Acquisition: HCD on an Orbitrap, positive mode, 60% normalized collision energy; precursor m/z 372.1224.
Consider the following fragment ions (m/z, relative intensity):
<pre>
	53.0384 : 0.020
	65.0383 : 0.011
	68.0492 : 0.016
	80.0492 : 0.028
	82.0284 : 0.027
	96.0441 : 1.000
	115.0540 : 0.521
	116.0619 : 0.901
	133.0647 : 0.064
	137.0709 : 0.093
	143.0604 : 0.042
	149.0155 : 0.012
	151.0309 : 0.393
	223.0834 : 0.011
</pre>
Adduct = [M+H]+
Formula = C18H18ClN5O2
Smiles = Cc1cc(Cn2nnc(C(=O)N3CCC3c3ccc(Cl)cc3)c2C)on1
